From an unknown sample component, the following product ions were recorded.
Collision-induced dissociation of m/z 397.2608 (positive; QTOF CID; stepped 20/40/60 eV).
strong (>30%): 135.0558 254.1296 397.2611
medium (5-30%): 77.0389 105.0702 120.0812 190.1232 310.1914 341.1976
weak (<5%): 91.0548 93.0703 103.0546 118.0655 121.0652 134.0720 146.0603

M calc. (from [M+H]+): 397.2608 - 1.0073 = 396.2535 Da
Mass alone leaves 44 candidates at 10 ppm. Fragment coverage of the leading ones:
C20H33FN4O3 -0.4 ppm, 75%
C23H32N4O2 +2.5 ppm, 98%
C20H36N4O2S -6.0 ppm, 75%
C16H29FN10O +6.4 ppm, 80%
Looks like C23H32N4O2 is the answer: fragments fit, +2.5 ppm, RDBE 10.
Diagnostic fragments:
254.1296 C15H16N3O+, loss of C8H17NO
190.1232 C12H16NO+, loss of C11H17N3O
135.0558 C7H7N2O+, loss of C16H26N2O
120.0812 C8H10N+, loss of C15H23N3O2
105.0702 C8H9+, loss of C15H24N4O2
Fragment-to-structure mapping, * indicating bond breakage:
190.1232 *Cc1ccccc1CN1CCC(O)C1
135.0558 *C(=O)c1cc(C2CC2)n(*)n1
120.0812 *Cc1ccccc1CN*
105.0702 *Cc1ccccc1C*
Answer: 1-tert-butyl-5-cyclopropyl-N-({2-[(3-hydroxypyrrolidin-1-yl)methyl]phenyl}methyl)-1H-pyrazole-3-carboxamide; C23H32N4O2; CC(C)(C)n1nc(C(=O)NCc2ccccc2CN2CCC(O)C2)cc1C1CC1
Without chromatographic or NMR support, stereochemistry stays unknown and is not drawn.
